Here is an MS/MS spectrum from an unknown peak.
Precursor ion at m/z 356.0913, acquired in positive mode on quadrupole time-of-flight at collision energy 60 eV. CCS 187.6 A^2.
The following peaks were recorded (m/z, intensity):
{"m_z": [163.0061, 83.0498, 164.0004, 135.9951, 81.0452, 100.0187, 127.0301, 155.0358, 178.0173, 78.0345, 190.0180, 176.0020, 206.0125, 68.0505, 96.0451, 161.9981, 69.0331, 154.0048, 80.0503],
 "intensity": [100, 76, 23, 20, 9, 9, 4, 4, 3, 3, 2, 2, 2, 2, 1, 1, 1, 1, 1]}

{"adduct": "[M+H]+", "formula": "C17H14ClN5O2", "smiles": "n1nc(C2OCCC2Cn2cccn2)oc1-c1ccc(Cl)c(C#N)c1", "name": "2-chloro-5-{5-[(2S,3S)-3-[(1H-pyrazol-1-yl)methyl]oxolan-2-yl]-1,3,4-oxadiazol-2-yl}benzonitrile"}
